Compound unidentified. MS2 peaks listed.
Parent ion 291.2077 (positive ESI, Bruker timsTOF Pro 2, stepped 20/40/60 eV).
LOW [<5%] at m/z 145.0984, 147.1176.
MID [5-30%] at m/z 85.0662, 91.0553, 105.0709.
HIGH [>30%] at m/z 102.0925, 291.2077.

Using [M+H]+, the arithmetic 291.2077 - 1.0073 gives 290.2004 Da for M.
Formula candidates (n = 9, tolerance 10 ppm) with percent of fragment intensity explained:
C14H27FN2O3 -0.5 ppm, 71%
C17H26N2O2 +3.4 ppm, 100%
C10H23FN8O +8.7 ppm, 74%
Result: C17H26N2O2 explains the most MS/MS signal at +3.4 ppm, RDBE 6.
Diagnostic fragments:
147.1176 C11H15+, loss of C6H12N2O2
145.0984 C6H13N2O2+, loss of C11H14
105.0709 C8H9+, loss of C9H18N2O2
102.0925 C5H12NO+, loss of C12H15NO
85.0662 C5H9O+, loss of C12H18N2O
The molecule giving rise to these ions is CC(NC(=O)NCC1CCOC1)C(C)(C)c1ccccc1 (C17H26N2O2).
